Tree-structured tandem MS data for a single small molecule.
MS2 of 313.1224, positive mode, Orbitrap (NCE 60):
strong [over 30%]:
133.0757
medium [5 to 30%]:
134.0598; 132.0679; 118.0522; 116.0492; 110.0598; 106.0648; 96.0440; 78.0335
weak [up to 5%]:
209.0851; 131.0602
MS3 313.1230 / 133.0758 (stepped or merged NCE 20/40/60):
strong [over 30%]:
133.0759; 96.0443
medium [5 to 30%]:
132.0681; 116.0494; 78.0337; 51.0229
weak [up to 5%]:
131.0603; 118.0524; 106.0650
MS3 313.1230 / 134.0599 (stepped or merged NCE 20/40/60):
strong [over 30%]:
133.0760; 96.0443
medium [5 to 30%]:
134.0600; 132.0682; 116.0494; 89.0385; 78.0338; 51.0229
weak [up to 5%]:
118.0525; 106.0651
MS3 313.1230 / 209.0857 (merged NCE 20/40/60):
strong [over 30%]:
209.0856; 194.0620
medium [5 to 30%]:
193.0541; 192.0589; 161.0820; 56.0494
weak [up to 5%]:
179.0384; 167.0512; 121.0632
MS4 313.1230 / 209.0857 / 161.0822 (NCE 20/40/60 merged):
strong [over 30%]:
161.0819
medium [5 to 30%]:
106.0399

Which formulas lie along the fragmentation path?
C15H17N6S+, minus C7H8N4S gives C8H9N2+
C15H17N6S+, minus C6H4N2 gives C9H13N4S+, minus CH4S gives C8H9N4+
Question: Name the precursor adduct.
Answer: [M+H]+
Question: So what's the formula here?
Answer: C15H16N6S
Question: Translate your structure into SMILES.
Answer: CSc1ncc(C#N)c(N(C)C2CN(c3ccccn3)C2)n1
Question: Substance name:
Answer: 4-{methyl[1-(pyridin-2-yl)azetidin-3-yl]amino}-2-(methylsulfanyl)pyrimidine-5-carbonitrile
